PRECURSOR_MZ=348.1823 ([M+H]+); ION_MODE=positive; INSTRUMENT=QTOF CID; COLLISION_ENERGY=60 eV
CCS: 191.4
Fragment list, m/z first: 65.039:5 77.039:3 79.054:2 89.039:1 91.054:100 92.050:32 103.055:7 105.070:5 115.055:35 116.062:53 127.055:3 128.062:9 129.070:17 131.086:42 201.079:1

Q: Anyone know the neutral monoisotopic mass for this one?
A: 347.1746
Q: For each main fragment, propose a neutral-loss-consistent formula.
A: 131.086 C10H11+; 116.062 C9H8+; 91.054 C7H7+
Q: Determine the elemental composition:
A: C20H21N5O
Q: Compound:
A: 1-[(4-cyclopropylphenyl)methyl]-3-{1-[(pyridin-2-yl)methyl]-1H-pyrazol-4-yl}urea
Q: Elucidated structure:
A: n1cc(NC(=O)NCc2ccc(C3CC3)cc2)cn1Cc1ccccn1
